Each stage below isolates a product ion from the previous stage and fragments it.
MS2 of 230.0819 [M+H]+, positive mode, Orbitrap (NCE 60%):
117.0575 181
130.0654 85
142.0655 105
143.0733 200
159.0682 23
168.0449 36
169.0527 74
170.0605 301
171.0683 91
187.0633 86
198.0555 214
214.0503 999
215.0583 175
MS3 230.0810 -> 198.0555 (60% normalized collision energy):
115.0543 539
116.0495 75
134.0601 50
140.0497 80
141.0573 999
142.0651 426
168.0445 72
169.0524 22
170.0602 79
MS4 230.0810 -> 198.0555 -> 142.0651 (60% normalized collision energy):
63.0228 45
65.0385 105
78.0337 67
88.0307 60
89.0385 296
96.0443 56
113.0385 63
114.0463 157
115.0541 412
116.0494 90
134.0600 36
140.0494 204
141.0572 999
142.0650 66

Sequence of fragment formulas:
C13H12NO3+ -(CH4O)-> C12H8NO2+ -(C2O2)-> C10H8N+
formula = C13H11NO3
smiles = c1(C(=O)O)ccc(OC)c(-c2ccccn2)c1
